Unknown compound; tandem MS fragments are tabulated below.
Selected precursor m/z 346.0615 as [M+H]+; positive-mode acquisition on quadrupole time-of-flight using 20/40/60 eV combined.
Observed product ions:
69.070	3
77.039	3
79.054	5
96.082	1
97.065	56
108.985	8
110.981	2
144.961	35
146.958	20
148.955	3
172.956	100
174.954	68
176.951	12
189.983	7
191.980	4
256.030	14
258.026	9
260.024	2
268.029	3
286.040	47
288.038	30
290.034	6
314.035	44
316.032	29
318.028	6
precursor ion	C15H18Cl2NO4+
fragments	286.040 C13H14Cl2NO2+, 172.956 C7H3Cl2O+, 97.065 C6H9O+
diagnostic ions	77.039 = phenyl
formula	C15H17Cl2NO4
rdbe	7
smiles	COC(=O)C1(CNC(=O)c2cc(Cl)ccc2Cl)CCOCC1
